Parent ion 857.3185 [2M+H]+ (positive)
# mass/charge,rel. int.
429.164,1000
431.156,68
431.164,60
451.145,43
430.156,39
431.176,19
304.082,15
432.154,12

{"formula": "C18H28N4O4S2", "rdbe": "7", "instrument": "Bruker timsTOF Pro 2", "collision_energy": "20 eV", "ccs": "274.5"}
